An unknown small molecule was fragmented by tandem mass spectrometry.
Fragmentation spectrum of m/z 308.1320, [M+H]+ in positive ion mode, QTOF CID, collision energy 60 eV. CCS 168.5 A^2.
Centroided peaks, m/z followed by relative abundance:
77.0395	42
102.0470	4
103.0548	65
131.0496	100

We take [M+H]+, so the intact neutral weighs 308.1320 - 1.0073 = 307.1247 Da.
Mass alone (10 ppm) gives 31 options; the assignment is C16H21NO3S, error +1.7 ppm, RDBE 7.
With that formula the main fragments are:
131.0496 C9H7O+, loss of C7H15NO2S
103.0548 C8H7+, loss of C8H15NO3S
102.0470 C8H6+, loss of C8H16NO3S
77.0395 C6H5+, loss of C10H17NO3S; phenyl
Substructures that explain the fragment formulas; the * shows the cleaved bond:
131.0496 *Cc1coc2ccccc12
Formula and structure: C16H21NO3S; CCS(=O)(=O)C1CCN(Cc2coc3ccccc23)CC1
